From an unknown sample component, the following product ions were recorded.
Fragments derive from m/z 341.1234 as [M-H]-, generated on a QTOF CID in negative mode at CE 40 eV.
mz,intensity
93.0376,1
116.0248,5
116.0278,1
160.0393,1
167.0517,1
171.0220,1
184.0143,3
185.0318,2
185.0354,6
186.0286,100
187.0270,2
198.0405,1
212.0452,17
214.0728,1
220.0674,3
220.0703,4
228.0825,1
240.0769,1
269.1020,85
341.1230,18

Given [M-H]-, one obtains M = 341.1234 + 1.0073 = 342.1307 Da.
Exam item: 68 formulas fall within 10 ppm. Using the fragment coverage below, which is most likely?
C16H21F2N2O2P -0.6 ppm, 99%
C15H17F3N4O2 +0.9 ppm, 98%
C13H14N10O2 +1.6 ppm, 98%
Coverage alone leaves C15H17F3N4O2 and C16H21F2N2O2P tied. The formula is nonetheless C15H17F3N4O2 (+0.9 ppm, RDBE 8).
My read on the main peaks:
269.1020 C12H12F3N4-, loss of C3H4O2
212.0452 C9H5F3N3-, loss of C6H11NO2
186.0286 C7H3F3N3-, loss of C8H13NO2
116.0248 C6H2N3-, loss of C9H14F3NO2
Proposed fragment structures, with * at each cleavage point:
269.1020 *N1CCC(Nc2nc(C(F)(F)F)ccc2C#N)CC1
186.0286 *Nc1nc(C(F)(F)F)ccc1C#N
116.0248 *Nc1nc(*)ccc1C#N
Spectrum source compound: COCC(=O)N1CCC(Nc2nc(C(F)(F)F)ccc2C#N)CC1, C15H17F3N4O2.
